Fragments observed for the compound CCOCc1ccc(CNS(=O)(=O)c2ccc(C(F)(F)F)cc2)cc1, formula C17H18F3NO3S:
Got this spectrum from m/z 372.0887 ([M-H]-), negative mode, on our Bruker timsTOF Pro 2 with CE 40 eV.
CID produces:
308.126	33
288.121	49
262.085	43
243.087	52
242.079	41
208.989	29	C7H4F3O2S-
161.021	36
145.027	100	C7H4F3-
